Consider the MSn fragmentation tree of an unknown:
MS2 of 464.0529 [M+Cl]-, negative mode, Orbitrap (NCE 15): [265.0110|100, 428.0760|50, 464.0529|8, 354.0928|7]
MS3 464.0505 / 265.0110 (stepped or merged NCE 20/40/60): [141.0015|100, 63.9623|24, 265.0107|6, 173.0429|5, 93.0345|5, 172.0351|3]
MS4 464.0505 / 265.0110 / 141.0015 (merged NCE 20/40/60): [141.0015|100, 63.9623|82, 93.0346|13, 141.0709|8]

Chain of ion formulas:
C20H19ClN3O4S2-, minus C9H10ClNO2 gives C11H9N2O2S2-, minus C5H4N2S gives C6H5O2S-
Which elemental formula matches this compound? C20H19N3O4S2
Molecular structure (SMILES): CCOc1ccc(NC(=O)CSc2ccc(S(=O)(=O)c3ccccc3)nn2)cc1
Name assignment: 2-{[6-(BENZENESULFONYL)PYRIDAZIN-3-YL]SULFANYL}-N-(4-ETHOXYPHENYL)ACETAMIDE
